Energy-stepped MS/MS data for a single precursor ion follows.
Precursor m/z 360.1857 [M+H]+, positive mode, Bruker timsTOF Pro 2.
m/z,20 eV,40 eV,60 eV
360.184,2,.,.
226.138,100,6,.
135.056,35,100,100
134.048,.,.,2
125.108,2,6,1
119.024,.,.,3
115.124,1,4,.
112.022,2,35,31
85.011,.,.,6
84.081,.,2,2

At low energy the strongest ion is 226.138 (C11H20N3S+), but at high energy 135.056 (C7H7N2O+) outgrows it.
FRAGMENTS: 226.138 C11H20N3S+, 135.056 C7H7N2O+, 112.022 C5H6NS+
FORMULA: C18H25N5OS
SMILES: Cc1cc(NC(=O)N2CCC(CN(C)Cc3scnc3C)C2)ccn1
